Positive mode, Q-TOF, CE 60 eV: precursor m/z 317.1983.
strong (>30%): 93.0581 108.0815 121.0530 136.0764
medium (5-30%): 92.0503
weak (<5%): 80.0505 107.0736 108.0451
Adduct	[M+H]+
Neutral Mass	316.1899
Precursor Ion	C17H25N4O2+
Fragments	136.0764 C8H10NO+, 108.0815 C7H10N+, 93.0581 C6H7N+
Formula	C17H24N4O2
Rdbe	8
Groups	amide
Smiles	CCc1c(C(=O)NC2CCC(Cc3nnc(C)o3)C2)ccn1C
